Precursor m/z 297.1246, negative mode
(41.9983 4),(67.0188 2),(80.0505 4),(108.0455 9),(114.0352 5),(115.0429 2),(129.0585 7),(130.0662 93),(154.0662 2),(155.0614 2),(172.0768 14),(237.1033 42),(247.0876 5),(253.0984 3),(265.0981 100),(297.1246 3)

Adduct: [M-H]-
Neutral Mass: 298.1317
Formula: C17H18N2O3
Fragments: 265.0981 C16H13N2O2-, 237.1033 C15H13N2O-, 172.0768 C11H10NO-, 130.0662 C9H8N-, 108.0455 C6H6NO-
Neutral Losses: CH4O (methanol) to 265.0981
Diagnostic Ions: 41.9983 = cyanate
Smiles: o1cccc1C(COC)NC(=O)c1cc2cccc(C)c2[nH]1
Instrument: Orbitrap ID-X, MSn scans merged into one pseudo-MS2
Collision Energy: merged NCE 15/20/40/60
